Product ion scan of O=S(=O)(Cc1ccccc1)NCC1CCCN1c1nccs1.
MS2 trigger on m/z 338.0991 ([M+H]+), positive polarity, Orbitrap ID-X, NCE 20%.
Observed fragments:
        Mass          int
=========================
      91.054           20
     167.064           13
     230.042            3
     257.110            2
     274.137           23
     338.099          100
